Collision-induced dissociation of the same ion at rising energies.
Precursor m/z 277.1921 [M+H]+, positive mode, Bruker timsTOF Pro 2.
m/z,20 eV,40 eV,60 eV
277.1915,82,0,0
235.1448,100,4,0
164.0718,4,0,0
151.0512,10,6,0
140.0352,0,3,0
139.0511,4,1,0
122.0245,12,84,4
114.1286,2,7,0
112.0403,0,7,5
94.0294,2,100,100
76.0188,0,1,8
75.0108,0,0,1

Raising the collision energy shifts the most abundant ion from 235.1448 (C13H19N2O2+) to 94.0294 (C5H4NO+).
Fragments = 235.1448 C13H19N2O2+; 151.0512 C7H7N2O2+; 122.0245 C6H4NO2+; 94.0294 C5H4NO+
Formula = C16H24N2O2
Smiles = CCC1(CC)CN(C(=O)c2ccc(OC(C)C)cn2)C1
